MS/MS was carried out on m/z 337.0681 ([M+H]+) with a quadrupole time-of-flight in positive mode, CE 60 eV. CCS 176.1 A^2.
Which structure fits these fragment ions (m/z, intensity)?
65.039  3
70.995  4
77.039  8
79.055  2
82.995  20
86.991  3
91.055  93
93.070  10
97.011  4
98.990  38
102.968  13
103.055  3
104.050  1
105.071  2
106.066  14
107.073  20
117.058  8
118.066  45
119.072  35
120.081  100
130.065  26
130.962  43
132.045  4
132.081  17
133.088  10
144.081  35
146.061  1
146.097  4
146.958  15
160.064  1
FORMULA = C15H16N2O3S2
SMILES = Cc1ccc(N2CCC(NS(=O)(=O)c3cccs3)C2=O)cc1
